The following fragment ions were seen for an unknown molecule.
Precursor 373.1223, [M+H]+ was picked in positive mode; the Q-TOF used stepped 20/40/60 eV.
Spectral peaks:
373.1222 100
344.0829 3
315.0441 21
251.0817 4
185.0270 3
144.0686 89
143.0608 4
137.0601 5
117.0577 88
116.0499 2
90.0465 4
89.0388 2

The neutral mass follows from [M+H]+ as 373.1223 - 1.0073 = 372.1150 Da.
formula_candidates=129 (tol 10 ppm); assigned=C19H20N2O4S; error=+1.7 ppm; rdbe=11
Given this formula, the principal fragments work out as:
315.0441 C15H11N2O4S+, loss of C4H10
144.0686 C9H8N2+, loss of C10H13O4S
143.0608 C9H7N2+, loss of C10H14O4S
137.0601 C8H9O2+, loss of C11H12N2O2S
90.0465 C7H6+, loss of C12H15N2O4S
Parts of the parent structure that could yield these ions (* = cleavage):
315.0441 *Oc1ccc(O*)c(S(=O)(=O)Nc2cnc3ccccc3c2)c1
144.0686 *Nc1cnc2ccccc2c1
143.0608 *Nc1cnc2ccccc2c1
The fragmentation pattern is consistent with CCOc1ccc(OCC)c(S(=O)(=O)Nc2cnc3ccccc3c2)c1, formula C19H20N2O4S.
